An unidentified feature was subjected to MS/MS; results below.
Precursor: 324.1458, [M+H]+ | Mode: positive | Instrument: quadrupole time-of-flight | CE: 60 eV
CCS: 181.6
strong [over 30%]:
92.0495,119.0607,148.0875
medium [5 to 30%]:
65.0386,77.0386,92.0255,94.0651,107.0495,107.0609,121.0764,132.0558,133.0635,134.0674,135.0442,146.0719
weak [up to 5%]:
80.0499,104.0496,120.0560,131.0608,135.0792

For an [M+H]+ ion, the uncharged species has mass 324.1458 - 1.0073 = 323.1385 Da.
Formula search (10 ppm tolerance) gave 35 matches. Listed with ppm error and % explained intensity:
C17H17N5O2 +0.9 ppm, 100%
C14H18FN5O3 -2.6 ppm, 100%
C12H18ClN9 +3.6 ppm, 98%
C15H22N3O3P -4.2 ppm, 98%
C14H21N5O2S -9.5 ppm, 100%
Parsimony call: C17H17N5O2 (+0.9 ppm, RDBE 12) beats C14H18FN5O3, which covers the fragments equally but needs more heteroatom kinds.
Annotated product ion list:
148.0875 C8H10N3+, loss of C9H8N2O2
146.0719 C8H8N3+, loss of C9H10N2O2
121.0764 C7H9N2+, loss of C10H9N3O2
119.0607 C7H7N2+, loss of C10H11N3O2
92.0495 C6H6N+, loss of C11H12N4O2
77.0386 C6H5+, loss of C11H13N5O2; phenyl
65.0386 C5H5+, loss of C12H13N5O2
So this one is 5-(4-methoxyphenyl)-3-({5H,6H,7H,8H-pyrido[3,4-d]pyrimidin-7-yl}methyl)-1,2,4-oxadiazole, C17H17N5O2, with SMILES COc1ccc(-c2nc(CN3CCc4cncnc4C3)no2)cc1.
